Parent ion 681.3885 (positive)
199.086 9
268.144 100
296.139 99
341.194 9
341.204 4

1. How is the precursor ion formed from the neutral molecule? [2M+H]+
2. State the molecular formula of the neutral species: C19H24N4O2
3. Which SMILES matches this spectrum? Cc1cccc(-c2nc(C(=O)N3CCCC3C(=O)N(C)C)c(C)[nH]2)c1
4. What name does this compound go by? N,N-dimethyl-1-[5-methyl-2-(3-methylphenyl)-1H-imidazole-4-carbonyl]pyrrolidine-2-carboxamide
5. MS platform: Bruker timsTOF Pro 2
6. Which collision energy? 40 eV
7. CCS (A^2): 249.7
